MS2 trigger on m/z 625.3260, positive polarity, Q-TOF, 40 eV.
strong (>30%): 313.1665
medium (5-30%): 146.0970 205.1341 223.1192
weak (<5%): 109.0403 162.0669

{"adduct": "[2M+H]+", "formula": "C17H20N4O2", "precursor_ion": "C34H41N8O4+", "groups": "amide; lactam; benzene ring; pyrazole", "smiles": "Cc1cc(C(=O)N(C)C2CCCN(c3ccccc3)C2=O)[nH]n1", "name": "N,3-dimethyl-N-(2-oxo-1-phenylpiperidin-3-yl)-1H-pyrazole-5-carboxamide"}
